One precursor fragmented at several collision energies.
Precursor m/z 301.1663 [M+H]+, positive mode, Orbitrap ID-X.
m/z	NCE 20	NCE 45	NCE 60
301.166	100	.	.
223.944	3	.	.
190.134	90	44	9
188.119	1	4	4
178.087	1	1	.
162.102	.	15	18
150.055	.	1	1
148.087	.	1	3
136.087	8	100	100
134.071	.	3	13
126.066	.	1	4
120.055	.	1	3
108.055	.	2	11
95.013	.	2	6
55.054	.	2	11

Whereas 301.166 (C16H21N4O2+) is the most intense fragment under gentle conditions, 136.087 (C7H10N3+) prevails under harsh ones.
{"fragments": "190.134 C11H16N3+, 162.102 C9H12N3+, 136.087 C7H10N3+, 134.071 C7H8N3+, 108.055 C5H6N3+, 55.054 C4H7+", "formula": "C16H20N4O2", "smiles": "O=C(NC1CCN(c2cc(C3CC3)[nH]n2)CC1)c1ccco1"}
